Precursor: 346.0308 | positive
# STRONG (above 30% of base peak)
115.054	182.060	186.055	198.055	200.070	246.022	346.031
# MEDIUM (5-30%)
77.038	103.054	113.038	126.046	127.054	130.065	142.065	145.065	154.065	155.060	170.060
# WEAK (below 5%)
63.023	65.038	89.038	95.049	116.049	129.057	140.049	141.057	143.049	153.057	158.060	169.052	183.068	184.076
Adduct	[M+H]+
Neutral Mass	345.0242
Candidate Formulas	C15H11N3O3S2 (-1.9 ppm), C17H12ClNO3S (+2.6 ppm), C8H13F5NO4PS (+3.5 ppm), C12H12NO9P (-4.2 ppm), C9H16ClN3O5S2 (+4.4 ppm); 60 CHNOPSFCl formulas within 5 ppm
Formula	C15H11N3O3S2
Fragments	246.022 C12H8NO3S+, 182.060 C12H8NO+, 170.060 C11H8NO+, 154.065 C11H8N+, 142.065 C10H8N+, 127.054 C10H7+, 126.046 C10H6+, 77.038 C6H5+
Diagnostic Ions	77.038 = phenyl
Groups	lactam, sulfonamide, benzene ring, thiazole
Smiles	CN1C(=O)c2cccc3c(S(=O)(=O)Nc4nccs4)ccc1c23
Name	1-methyl-2-oxo-N-(1,3-thiazol-2-yl)-1,2-dihydrobenzo[cd]indole-6-sulfonamide
Instrument	Orbitrap ID-X, MSn scans merged into one pseudo-MS2
Collision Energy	merged NCE 20/30/40/60
